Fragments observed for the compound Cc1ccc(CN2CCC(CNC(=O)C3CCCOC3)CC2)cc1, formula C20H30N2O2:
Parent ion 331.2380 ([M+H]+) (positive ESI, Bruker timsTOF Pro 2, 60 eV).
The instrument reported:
77.0394	19	C6H5+
79.0551	19	C6H7+
103.0549	15	C8H7+
105.0706	100	C8H9+
CCS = 183.8
